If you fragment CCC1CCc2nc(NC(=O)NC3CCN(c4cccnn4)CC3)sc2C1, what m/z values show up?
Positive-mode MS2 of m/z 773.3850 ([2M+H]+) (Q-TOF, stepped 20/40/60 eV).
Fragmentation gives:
HIGH, > 30 %:
179.130 [C9H15N4+],387.196 [C19H27N6OS+]
MID, 5–30 %:
183.095 [C9H15N2S+],205.108 [C10H13N4O+],209.075 [C10H13N2OS+]
LOW, ≤ 5 %:
162.103 [C9H12N3+],206.105 [C9H12N5O+],209.070
